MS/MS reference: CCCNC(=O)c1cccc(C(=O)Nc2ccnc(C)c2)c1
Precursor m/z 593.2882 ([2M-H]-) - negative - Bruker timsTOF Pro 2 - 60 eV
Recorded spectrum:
133.042, 3% C7H5N2O- / 162.093, 8% C10H12NO- / 211.089, 21% C13H11N2O- / 296.141, 100% C17H18N3O2-
